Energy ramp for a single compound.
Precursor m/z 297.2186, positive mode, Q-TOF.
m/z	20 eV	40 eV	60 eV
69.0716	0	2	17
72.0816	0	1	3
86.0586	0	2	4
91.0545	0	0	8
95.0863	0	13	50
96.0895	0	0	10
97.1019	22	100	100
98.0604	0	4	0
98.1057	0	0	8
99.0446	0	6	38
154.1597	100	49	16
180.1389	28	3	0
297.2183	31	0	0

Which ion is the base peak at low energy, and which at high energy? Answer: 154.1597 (C10H20N+) and 97.1019 (C7H13+), respectively.
{"adduct": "[M+H]+", "fragments": "180.1389 C11H18NO+; 154.1597 C10H20N+; 99.0446 C5H7O2+; 97.1019 C7H13+; 95.0863 C7H11+; 69.0716 C5H9+", "formula": "C16H28N2O3", "smiles": "O=C(NCC1COCCO1)N(CC1CCCCC1)C1CC1", "name": "1-(cyclohexylmethyl)-1-cyclopropyl-3-[(1,4-dioxan-2-yl)methyl]urea"}
